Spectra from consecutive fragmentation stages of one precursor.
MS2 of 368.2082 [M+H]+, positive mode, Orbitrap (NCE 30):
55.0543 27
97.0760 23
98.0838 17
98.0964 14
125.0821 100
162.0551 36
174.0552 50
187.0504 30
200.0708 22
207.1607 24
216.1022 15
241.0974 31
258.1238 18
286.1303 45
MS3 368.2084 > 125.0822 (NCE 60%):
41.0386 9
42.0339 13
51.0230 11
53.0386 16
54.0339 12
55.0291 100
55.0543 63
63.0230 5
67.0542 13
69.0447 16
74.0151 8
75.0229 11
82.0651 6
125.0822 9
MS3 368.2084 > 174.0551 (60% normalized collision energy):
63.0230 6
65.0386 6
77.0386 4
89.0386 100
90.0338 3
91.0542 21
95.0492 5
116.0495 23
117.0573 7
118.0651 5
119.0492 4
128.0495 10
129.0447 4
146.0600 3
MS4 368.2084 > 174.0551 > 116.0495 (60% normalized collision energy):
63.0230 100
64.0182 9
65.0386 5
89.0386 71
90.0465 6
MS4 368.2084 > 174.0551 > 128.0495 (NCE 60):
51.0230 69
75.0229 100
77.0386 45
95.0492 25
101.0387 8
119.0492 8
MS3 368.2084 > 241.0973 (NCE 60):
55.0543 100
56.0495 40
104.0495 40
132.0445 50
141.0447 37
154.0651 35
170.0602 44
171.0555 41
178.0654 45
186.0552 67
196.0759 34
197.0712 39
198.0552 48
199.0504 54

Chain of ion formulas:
C20H26N5O2+ -(C15H17NO2)-> C5H9N4+
C20H26N5O2+ -(C10H18N4)-> C10H8NO2+ -(C2H2O2)-> C8H6N+
C20H26N5O2+ -(C10H18N4)-> C10H8NO2+ -(CH2O2)-> C9H6N+
Question: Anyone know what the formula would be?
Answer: C20H25N5O2
Question: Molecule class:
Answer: Quinolones and derivatives
Question: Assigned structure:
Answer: O=c1ccc2cc(OCCCCc3nnnn3C3CCCCC3)ccc2[nH]1
Question: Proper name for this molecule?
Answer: 3,4-Dehydro Cilostazol
